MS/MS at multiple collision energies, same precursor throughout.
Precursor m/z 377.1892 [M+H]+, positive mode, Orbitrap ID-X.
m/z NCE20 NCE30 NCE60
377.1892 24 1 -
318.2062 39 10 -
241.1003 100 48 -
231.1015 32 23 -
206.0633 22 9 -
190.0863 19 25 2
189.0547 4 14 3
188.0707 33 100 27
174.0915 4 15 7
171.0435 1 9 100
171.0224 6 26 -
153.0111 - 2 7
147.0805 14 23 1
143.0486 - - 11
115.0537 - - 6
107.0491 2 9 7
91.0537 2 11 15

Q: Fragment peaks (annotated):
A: 318.2062 C19H28NO3+, 241.1003 C11H17N2O2S+, 231.1015 C14H15O3+, 206.0633 C11H12NOS+, 171.0224 C6H7N2O2S+, 147.0805 C10H11O+, 91.0537 C7H7+
Q: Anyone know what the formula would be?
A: C20H28N2O3S
Q: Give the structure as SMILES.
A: CCCCCOC(=O)C1=C(C)NC(=S)NC1c1ccccc1OCCC
